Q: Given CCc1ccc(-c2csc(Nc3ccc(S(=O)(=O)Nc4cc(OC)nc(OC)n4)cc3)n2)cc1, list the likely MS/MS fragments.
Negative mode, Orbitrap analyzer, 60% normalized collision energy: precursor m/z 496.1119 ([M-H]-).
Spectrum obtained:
# mz,height
122.0355,100
117.0454,70
279.0961,50
92.0249,34
66.0092,23
153.0539,17
154.0616,16
278.0882,15
